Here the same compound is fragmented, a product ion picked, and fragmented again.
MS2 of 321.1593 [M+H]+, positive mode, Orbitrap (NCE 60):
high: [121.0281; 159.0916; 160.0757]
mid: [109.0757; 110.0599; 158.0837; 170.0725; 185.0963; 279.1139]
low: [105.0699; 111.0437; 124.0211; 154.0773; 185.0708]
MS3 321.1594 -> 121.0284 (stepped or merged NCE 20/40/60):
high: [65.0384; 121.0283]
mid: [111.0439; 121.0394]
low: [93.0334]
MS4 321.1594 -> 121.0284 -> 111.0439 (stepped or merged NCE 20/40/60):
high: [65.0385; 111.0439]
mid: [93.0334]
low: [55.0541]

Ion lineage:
C20H21N2O2+ -(C13H16N2)-> C7H5O2+
FORMULA: C20H20N2O2
SMILES: Cc1ccc2c(NC(=O)c3ccc(OC(C)C)cc3)cccc2n1
